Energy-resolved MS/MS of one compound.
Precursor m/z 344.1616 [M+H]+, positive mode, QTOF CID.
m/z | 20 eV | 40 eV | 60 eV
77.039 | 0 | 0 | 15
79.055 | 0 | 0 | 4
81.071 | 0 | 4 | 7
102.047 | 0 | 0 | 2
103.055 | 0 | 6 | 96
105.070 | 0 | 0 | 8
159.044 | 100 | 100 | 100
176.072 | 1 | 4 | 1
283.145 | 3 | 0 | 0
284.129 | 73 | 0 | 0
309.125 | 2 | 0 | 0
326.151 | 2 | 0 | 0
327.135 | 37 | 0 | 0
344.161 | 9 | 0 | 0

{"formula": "C18H21N3O4", "name": "N-{4-[(carbamoylamino)carbonyl]cyclohexyl}-7-methyl-1-benzofuran-2-carboxamide", "smiles": "Cc1cccc2cc(C(=O)NC3CCC(C(=O)NC(N)=O)CC3)oc12"}
